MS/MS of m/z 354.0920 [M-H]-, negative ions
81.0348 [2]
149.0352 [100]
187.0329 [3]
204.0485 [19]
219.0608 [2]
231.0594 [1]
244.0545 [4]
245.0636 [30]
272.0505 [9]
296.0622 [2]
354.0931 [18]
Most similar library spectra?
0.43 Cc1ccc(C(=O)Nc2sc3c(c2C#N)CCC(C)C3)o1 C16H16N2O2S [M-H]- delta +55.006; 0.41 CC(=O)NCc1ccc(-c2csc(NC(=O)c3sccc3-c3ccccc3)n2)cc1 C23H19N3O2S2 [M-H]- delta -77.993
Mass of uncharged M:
355.0991
Q: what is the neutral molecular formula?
C18H17N3O3S
Exercise: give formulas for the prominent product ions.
272.0505 C13H10N3O2S-; 244.0545 C12H10N3OS-
Compute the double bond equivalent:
12
Report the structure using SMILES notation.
c1(NC(=O)c2occc2C)nc(-c2ccc(CNC(C)=O)cc2)cs1
Which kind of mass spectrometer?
Bruker timsTOF Pro 2
CE:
40 eV
Collision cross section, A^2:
197.1
